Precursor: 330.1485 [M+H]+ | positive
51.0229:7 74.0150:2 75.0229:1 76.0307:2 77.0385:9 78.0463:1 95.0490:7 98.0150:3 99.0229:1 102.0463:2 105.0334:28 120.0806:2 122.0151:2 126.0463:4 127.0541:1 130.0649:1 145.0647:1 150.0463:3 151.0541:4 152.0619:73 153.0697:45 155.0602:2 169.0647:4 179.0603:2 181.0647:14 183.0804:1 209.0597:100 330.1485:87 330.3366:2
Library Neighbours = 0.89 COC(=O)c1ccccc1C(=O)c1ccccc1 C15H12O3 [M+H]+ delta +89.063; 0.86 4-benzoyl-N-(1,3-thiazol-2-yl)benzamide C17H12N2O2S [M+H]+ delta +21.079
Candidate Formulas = C22H19NO2 (-1.1 ppm), C11H24FN3O5S (-2.6 ppm), C13H28ClNO4S (-4.7 ppm); 24 CHNOPSFCl formulas within 5 ppm
Formula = C22H19NO2
Diagnostic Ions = 105.0334 = benzoyl, 77.0385 = phenyl
Smiles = CCc1ccccc1NC(=O)c1ccc(C(=O)c2ccccc2)cc1
Instrument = Orbitrap ID-X, MSn scans merged into one pseudo-MS2
Collision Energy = NCE 20/40/45/60 merged
